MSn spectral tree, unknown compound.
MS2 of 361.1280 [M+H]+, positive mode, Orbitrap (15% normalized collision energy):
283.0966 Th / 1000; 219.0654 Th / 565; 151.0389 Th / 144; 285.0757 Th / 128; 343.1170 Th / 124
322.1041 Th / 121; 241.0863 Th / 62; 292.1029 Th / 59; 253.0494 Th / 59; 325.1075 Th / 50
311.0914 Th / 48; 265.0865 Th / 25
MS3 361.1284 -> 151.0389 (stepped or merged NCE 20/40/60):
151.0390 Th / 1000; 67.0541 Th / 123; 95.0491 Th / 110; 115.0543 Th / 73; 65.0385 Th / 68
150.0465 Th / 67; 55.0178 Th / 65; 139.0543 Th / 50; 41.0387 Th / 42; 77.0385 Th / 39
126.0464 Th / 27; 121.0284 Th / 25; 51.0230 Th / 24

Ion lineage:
C19H21O7+ -(C11H14O4)-> C8H7O3+
Top-ranked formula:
C19H20O7
Any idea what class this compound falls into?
Organoheterocyclic compounds > Benzofurans
Please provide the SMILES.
COC(=O)C1C(CC(C)=O)C=CC(O)C12Oc1cc(C)cc(O)c1C2=O
